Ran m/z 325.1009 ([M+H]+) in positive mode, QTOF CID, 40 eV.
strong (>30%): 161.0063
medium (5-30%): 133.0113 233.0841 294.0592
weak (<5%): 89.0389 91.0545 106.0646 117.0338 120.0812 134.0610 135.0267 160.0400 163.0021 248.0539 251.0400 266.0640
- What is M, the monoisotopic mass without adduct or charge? 324.0932
- Precursor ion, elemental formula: C18H17N2O2S+
- Label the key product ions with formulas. 294.0592 C17H12NO2S+, 266.0640 C16H12NOS+, 248.0539 C16H10NS+, 161.0063 C9H5OS+, 133.0113 C8H5S+
- formula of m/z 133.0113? C8H5S+
- Which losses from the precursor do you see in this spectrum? CH5N (methylamine) to 294.0592
- Which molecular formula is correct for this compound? C18H16N2O2S
- RDBE: 12
- Substructures: amide; benzene ring; thiophene
- Give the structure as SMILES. CNC(=O)c1ccc(C)c(NC(=O)c2csc3ccccc23)c1
